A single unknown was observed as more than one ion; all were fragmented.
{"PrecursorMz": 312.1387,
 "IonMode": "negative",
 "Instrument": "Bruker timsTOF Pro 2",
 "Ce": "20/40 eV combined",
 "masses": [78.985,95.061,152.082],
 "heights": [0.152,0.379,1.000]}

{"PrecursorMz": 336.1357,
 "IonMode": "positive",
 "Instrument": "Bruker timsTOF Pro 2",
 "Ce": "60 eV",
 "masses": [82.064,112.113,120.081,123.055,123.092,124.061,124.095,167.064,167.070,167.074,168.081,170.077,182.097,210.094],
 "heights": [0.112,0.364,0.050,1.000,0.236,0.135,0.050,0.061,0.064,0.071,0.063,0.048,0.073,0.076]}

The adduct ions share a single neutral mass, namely 313.1460 from 312.1387 as [M-H]-, 313.1465 from 336.1357 as [M+Na]+.
Question: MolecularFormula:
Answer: C14H23N3O3S
Question: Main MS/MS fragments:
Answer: from the [M+Na]+ precursor, 123.055 C6H7N2O+; 120.081 C8H10N+; 112.113 C7H14N+; 82.064 C5H8N+
Question: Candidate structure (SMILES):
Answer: CCc1cc(C(=O)N(C)C2CCCCC2S(C)(=O)=O)[nH]n1
